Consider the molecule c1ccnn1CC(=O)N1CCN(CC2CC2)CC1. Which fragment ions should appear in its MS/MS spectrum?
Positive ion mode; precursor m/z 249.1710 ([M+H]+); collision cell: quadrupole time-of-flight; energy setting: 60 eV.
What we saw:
|| MZ || int || assignment ||
|| 68.050 || 3 || C4H6N+ ||
|| 70.065 || 8 || C4H8N+ ||
|| 77.039 || 3 || C6H5+ ||
|| 81.045 || 100 || C4H5N2+ ||
|| 83.061 || 5 || C4H7N2+ ||
|| 84.068 || 6 || C4H8N2+ ||
|| 85.077 || 4 || C4H9N2+ ||
|| 87.092 || 13 || C4H11N2+ ||
|| 94.052 || 3 || C5H6N2+ ||
|| 99.092 || 10 || C5H11N2+ ||
|| 107.061 || 5 || C6H7N2+ ||
|| 119.059 || 3 || C7H7N2+ ||
